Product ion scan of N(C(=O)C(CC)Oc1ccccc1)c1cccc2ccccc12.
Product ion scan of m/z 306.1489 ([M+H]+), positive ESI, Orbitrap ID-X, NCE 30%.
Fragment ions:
69.0333 (22) <C4H5O+> / 95.0488 (31) <C6H7O+> / 107.0489 (266) <C7H7O+> / 135.0802 (999) <C9H11O+> / 141.0696 (181) / 142.0649 (102) <C10H8N+> / 143.0726 (24) <C10H9N+> / 144.0805 (241) <C10H10N+> / 167.0853 (43) / 169.1010 (287) / 170.0598 (558) <C11H8NO+> / 184.0754 (58) <C12H10NO+> / 184.1118 (146) <C13H14N+> / 198.0911 (97) <C13H12NO+> / 212.1068 (399) <C14H14NO+> / 213.1147 (45) <C14H15NO+>
